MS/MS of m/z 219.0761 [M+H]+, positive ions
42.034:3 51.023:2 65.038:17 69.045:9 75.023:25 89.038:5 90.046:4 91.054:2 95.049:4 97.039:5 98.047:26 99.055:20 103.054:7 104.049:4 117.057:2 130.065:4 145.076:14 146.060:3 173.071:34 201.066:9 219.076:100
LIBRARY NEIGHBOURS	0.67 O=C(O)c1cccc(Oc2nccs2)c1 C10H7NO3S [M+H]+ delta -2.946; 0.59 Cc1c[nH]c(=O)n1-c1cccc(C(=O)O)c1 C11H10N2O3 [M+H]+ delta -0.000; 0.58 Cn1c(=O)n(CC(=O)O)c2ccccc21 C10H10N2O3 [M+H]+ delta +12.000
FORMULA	C11H10N2O3
NEUTRAL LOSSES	H2O (water) to 201.066, CH2O2 (formic acid (or H2O + CO)) to 173.071
SMILES	O=C(O)c1cccc(Oc2nccn2C)c1
NAME	3-[(1-methyl-1h-imidazol-2-yl)oxy]benzoic acid
INSTRUMENT	Orbitrap ID-X, MSn scans merged into one pseudo-MS2
COLLISION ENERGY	stepped or merged NCE 20/40/45/60
